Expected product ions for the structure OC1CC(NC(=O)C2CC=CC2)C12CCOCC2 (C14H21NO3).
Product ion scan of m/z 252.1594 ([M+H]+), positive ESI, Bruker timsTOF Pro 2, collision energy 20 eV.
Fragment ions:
**above 30% of base peak** 140.1075; 252.1603
**5-30%** 234.1497; 158.1184; 123.0812; 67.0552; 112.0764; 95.0497; 96.0810
**below 5%** 93.0702; 105.0708; 122.0965; 95.0859; 204.1380
